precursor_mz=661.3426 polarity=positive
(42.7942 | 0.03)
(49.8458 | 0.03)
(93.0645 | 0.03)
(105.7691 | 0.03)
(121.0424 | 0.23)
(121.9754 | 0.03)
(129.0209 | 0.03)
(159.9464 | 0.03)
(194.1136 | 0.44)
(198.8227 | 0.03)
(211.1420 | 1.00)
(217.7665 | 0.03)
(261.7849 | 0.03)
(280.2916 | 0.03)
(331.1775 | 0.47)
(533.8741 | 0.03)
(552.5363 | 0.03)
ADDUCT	[2M+H]+
FORMULA	C15H21F3N4O
PRECURSOR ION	C30H43F6N8O2+
GROUPS	tertiary amine, urea, pyridine, piperidine, trifluoromethyl
SMILES	O=C(NCCC1CCN(CC(F)(F)F)CC1)Nc1cccnc1
INSTRUMENT	Bruker timsTOF Pro 2
COLLISION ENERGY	20/40/60 eV combined
CCS	240.3
